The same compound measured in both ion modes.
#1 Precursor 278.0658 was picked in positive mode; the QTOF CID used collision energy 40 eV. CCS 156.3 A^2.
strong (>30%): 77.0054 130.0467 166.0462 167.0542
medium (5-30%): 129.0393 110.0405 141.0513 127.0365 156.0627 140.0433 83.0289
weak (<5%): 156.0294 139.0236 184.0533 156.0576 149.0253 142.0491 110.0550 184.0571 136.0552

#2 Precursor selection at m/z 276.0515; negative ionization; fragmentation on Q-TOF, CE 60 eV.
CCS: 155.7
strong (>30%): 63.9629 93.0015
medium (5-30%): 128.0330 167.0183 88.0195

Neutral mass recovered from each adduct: 277.0585 from 278.0658 as [M+H]+; 277.0588 from 276.0515 as [M-H]-.
Formula: C11H13F2NO3S
Fragments: from the [M+H]+ precursor, 166.0462 C9H6F2N+; 156.0627 C8H8F2N+; 130.0467 C6H6F2N+; 110.0405 C6H5FN+; 77.0054 C2H5OS+
Smiles: CCS(=O)(=O)C(C)C(=O)Nc1ccc(F)c(F)c1
